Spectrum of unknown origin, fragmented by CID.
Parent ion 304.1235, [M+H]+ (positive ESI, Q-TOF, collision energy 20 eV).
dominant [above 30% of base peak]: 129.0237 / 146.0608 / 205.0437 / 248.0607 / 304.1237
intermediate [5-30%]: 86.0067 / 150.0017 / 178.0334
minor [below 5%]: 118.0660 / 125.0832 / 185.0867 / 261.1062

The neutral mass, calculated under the [M+H]+ assumption, is 304.1235 - 1.0073 = 303.1162 Da.
Accurate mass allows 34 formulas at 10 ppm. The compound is C14H17N5OS (+2.8 ppm, 9 rings plus double bonds).
Interpreting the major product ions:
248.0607 C10H10N5OS+, loss of butene (C4H8)
178.0334 C9H8NOS+, loss of C5H10N4
146.0608 C9H8NO+, loss of C5H10N4S
129.0237 C3H5N4S+, loss of C11H13NO
Fragment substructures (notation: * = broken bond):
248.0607 *n1nnnc1SCCOc1cccc(C#N)c1
178.0334 *SCCOc1cccc(C#N)c1
146.0608 *CCOc1cccc(C#N)c1
Match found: C14H17N5OS / CC(C)Cn1nnnc1SCCOc1cccc(C#N)c1
